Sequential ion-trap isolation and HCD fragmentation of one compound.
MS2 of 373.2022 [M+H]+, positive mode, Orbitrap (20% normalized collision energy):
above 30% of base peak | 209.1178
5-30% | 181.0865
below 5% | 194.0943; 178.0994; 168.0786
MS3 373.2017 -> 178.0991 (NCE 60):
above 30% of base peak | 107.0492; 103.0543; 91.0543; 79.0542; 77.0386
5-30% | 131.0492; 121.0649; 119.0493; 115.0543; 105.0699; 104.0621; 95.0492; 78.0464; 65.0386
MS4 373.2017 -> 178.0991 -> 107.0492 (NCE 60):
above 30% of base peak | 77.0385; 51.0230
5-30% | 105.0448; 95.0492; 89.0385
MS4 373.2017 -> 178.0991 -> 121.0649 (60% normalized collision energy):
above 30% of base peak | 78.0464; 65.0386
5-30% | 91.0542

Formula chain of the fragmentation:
C22H29O5+ -(C11H15O3)-> C11H14O2+ -(C4H7O)-> C7H7O+
C22H29O5+ -(C11H15O3)-> C11H14O2+ -(C3H5O)-> C8H9O+
FORMULA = C22H28O5
SMILES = C=CCc1ccc(OC(C)Cc2cc(OC)c(OC)c(OC)c2)c(OC)c1
